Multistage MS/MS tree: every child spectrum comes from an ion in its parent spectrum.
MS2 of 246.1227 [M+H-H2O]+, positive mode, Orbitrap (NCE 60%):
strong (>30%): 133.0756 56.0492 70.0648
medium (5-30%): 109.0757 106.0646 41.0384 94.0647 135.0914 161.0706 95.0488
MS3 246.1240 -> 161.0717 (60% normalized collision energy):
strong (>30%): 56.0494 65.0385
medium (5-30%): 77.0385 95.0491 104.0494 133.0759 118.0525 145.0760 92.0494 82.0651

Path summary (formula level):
C13H16N3O2+ -(C4H7NO)-> C9H9N2O+
{"formula": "C13H17N3O3", "smiles": "C1(C(=O)O)CC(=O)N(C2CC2)C1c1cnn(C)c1C"}
